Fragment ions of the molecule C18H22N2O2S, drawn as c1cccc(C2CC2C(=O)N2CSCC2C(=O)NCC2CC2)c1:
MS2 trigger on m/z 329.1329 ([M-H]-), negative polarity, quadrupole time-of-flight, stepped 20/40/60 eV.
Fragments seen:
156.049 100 C7H10NOS-
214.124 31
283.145 21 C17H19N2O2-
186.093 16 C12H12NO-
329.133 5 C18H21N2O2S-
204.049 2 C11H10NOS-
Collision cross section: 179.2
